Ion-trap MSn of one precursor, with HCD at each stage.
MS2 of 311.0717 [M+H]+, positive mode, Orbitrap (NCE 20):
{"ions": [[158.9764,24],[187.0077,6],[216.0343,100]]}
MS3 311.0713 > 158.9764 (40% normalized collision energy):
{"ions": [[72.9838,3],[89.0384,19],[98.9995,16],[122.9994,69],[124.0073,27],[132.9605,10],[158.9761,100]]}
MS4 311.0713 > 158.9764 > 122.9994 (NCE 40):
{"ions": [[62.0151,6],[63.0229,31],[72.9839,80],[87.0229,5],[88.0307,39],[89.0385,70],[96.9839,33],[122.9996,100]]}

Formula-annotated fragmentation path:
C15H17Cl2N2O+ -(C8H12N2O)-> C7H5Cl2+ -(ClH)-> C7H4Cl+
{"formula": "C15H16Cl2N2O", "smiles": "CC(CNCc1ccc(Cl)c(Cl)c1)Oc1ccccn1"}
